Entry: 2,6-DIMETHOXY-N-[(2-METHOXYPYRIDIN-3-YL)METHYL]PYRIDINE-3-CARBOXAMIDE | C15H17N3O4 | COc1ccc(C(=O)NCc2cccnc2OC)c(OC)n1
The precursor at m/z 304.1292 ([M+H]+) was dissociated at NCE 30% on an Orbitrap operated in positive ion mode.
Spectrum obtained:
high, >30%: m/z 166.0500 [C8H8NO3+]
mid, 5-30%: m/z 122.0601 [C7H8NO+] 110.0601 [C6H8NO+] 304.1295 [C15H18N3O4+]
low, <5%: m/z 108.0444 [C6H6NO+] 94.0651 [C6H8N+]
